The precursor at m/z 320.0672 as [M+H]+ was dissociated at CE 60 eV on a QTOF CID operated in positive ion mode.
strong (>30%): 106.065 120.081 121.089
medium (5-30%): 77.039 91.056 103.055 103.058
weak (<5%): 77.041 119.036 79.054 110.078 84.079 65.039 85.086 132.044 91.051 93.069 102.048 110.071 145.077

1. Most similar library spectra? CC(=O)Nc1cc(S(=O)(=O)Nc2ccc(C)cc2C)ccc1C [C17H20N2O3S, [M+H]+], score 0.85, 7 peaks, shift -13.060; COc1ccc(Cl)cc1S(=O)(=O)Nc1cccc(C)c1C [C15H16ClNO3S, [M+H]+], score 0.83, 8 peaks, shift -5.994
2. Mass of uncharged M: 319.0602
3. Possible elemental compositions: C10H9N9O2S (-0.2 ppm), C12H12F3N3O2S (-1.0 ppm), C8H19FN3O3PS2 (+3.1 ppm), C12H10ClN7O2 (+4.6 ppm), C13H15ClFNO5 (-7.4 ppm); 70 CHNOPSFCl formulas within 10 ppm
4. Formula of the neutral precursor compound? C12H12F3N3O2S
5. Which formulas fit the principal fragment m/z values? 121.089 C8H11N+; 120.081 C8H10N+; 106.065 C7H8N+
6. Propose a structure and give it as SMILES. Cc1ccc(C)c(NS(=O)(=O)c2c[nH]nc2C(F)(F)F)c1
